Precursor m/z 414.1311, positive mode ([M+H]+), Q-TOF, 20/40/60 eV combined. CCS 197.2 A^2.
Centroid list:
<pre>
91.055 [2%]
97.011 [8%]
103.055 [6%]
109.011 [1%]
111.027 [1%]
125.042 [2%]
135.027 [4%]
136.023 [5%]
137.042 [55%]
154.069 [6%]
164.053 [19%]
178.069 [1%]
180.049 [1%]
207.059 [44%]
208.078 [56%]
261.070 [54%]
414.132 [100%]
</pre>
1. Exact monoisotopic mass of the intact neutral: 413.1232
2. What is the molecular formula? C21H23N3O2S2
3. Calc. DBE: 12
4. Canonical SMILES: C1(C)c2ccsc2CCN1C(=O)CCn1cnc2sc3c(c2c1=O)CCCC3
